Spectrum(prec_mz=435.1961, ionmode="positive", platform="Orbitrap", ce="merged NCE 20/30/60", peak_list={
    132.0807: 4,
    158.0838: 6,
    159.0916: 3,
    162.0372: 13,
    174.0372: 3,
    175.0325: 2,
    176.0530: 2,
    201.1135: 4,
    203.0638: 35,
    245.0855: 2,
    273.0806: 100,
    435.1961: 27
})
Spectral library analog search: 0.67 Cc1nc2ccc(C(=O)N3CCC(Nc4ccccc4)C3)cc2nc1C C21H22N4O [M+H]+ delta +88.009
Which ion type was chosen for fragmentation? [M+H]+
Possible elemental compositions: C23H26N6OS (-0.1 ppm), C19H29ClF2N4O3 (-1.8 ppm), C11H26F3N10O3P (+2.1 ppm), C20H24F2N6O3 (+2.4 ppm), C14H34N4O7S2 (+4.4 ppm); 89 CHNOPSFCl formulas within 5 ppm
From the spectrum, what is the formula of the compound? C23H26N6OS
What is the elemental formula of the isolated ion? C23H27N6OS+
Annotated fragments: 273.0806 C13H13N4OS+, 203.0638 C11H11N2S+, 158.0838 C10H10N2+
Molecular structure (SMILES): Cc1ccc(N2CCn3c(SCC(=O)N4CCN(c5ccccc5)CC4)nnc32)cc1
